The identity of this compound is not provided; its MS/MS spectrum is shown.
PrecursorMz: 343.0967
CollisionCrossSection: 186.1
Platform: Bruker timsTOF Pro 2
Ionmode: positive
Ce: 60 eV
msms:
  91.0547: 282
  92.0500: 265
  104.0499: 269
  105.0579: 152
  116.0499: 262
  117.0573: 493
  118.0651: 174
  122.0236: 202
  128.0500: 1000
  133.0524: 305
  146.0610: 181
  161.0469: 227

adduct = [M+H]+
formula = C14H18N2O6S
groups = carboxylic acid; amide; methoxy; sulfonamide; benzene ring
smiles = COC(C)(C(=O)O)C(=O)Nc1cccc(S(=O)(=O)NC2CC2)c1
